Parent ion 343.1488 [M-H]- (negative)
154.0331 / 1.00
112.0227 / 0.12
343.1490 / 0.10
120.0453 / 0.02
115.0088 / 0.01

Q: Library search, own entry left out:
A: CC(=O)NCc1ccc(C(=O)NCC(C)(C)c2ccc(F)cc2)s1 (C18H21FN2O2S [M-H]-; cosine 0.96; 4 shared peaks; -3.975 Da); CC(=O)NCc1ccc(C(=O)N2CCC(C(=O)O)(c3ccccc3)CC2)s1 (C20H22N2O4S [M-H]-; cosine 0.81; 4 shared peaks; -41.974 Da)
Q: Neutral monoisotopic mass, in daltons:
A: 344.1558
Q: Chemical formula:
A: C19H24N2O2S
Q: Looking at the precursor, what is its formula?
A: C19H23N2O2S-
Q: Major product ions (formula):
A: 154.0331 C7H8NOS-; 112.0227 C5H6NS-
Q: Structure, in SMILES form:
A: c1cc(C(=O)NC(C)C(C)(C)c2ccccc2)sc1CNC(C)=O
Q: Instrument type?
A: Bruker timsTOF Pro 2
Q: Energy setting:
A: 20/40/60 eV combined
Q: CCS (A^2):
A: 193.9
